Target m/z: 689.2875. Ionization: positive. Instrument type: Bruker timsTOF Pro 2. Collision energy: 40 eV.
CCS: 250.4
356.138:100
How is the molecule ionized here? [2M+Na]+
Anyone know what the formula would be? C17H20FN3O3
